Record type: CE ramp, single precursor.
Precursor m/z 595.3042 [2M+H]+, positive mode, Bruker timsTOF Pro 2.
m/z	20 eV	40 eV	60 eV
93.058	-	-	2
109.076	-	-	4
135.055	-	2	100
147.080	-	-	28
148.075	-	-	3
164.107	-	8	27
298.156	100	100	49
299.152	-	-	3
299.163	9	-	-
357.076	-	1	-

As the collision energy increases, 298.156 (C17H20N3O2+) gives way to 135.055 (C7H7N2O+) as the dominant ion.
formula	C17H19N3O2
smiles	O=C(NCc1cccnc1)N1CCCC1c1ccc(O)cc1
name	2-(4-hydroxyphenyl)-N-[(pyridin-3-yl)methyl]pyrrolidine-1-carboxamide
